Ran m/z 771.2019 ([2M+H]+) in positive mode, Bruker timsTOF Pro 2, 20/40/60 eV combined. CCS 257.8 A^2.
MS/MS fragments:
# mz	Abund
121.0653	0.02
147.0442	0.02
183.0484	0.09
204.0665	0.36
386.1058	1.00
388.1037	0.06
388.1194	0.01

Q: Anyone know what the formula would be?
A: C20H19NO5S
Q: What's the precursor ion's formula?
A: C40H39N2O10S2+
Q: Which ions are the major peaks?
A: 386.1058 C20H20NO5S+, 204.0665 C11H10NO3+, 183.0484 C9H11O2S+
Q: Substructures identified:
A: amide; sulfone; benzene ring
Q: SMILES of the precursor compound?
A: CC(c1ccc(S(C)(=O)=O)cc1)N(C)C(=O)c1cc(=O)c2ccccc2o1
